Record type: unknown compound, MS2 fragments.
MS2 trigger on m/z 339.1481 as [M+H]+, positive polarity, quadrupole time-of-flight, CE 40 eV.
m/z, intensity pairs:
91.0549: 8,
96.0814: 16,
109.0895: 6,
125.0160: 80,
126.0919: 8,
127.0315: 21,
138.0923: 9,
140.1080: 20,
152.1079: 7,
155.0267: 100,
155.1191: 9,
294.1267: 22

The [M+H]+ assignment implies a neutral mass of 339.1481 - 1.0073 = 338.1408 Da.
With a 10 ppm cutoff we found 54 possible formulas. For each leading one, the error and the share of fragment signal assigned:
C13H24FN2O5P +0.4 ppm, 100%
C12H20F2N4O5 +1.9 ppm, 100%
C17H23ClN2O3 +3.3 ppm, 100%
C16H23N2O4P +3.8 ppm, 100%
C15H19FN4O4 +5.3 ppm, 100%
Fragment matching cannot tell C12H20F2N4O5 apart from C17H23ClN2O3; the correct formula is C17H23ClN2O3 (+3.3 ppm, RDBE 7).
MS2 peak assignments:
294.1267 C16H21ClNO2+, loss of formamide (or NH3 + CO) (CH3NO)
155.0267 C8H8ClO+, loss of C9H16N2O2
140.1080 C8H14NO+, loss of C9H10ClNO2
127.0315 C7H8Cl+, loss of C10H16N2O3
125.0160 C7H6Cl+, loss of C10H18N2O3; chlorobenzyl
Fragment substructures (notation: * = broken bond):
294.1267 *CCC1CCCN(C(=O)COc2cccc(Cl)c2C)C1
155.0267 *COc1cccc(Cl)c1C
127.0315 *c1cccc(Cl)c1C
125.0160 *c1cccc(Cl)c1C
Best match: O(CC(=O)N1CCCC(CCC(N)=O)C1)c1cccc(Cl)c1C [C17H23ClN2O3]
